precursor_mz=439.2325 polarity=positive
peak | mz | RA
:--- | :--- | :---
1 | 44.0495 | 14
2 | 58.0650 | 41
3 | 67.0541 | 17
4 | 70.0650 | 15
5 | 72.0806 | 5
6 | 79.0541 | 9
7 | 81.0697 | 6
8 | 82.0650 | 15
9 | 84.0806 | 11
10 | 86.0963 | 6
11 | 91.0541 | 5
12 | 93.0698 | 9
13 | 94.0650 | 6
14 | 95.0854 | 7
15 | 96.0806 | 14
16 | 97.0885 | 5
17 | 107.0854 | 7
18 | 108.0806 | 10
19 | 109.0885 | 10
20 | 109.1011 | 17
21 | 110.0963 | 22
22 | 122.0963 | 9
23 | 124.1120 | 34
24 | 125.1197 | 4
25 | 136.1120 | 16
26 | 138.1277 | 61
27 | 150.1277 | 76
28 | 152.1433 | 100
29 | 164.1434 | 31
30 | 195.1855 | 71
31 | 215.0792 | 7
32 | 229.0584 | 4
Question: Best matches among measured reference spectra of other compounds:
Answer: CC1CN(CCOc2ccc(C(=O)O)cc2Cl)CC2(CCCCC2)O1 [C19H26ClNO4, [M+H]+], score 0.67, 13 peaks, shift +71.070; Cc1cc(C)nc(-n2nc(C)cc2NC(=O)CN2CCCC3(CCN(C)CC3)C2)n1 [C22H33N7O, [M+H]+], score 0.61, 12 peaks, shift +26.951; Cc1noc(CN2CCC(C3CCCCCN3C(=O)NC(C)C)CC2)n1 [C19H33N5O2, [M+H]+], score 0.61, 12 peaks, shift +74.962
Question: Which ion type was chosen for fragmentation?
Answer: [M+H]+
Question: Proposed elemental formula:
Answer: C22H29F3N4O2
Question: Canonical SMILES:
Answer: N1C(=O)CN(C(=O)C(C)N2CCCC3(CCN(C)CC3)C2)c2ccc(C(F)(F)F)cc21
Question: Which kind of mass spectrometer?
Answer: Orbitrap ID-X
Question: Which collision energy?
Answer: NCE 60%
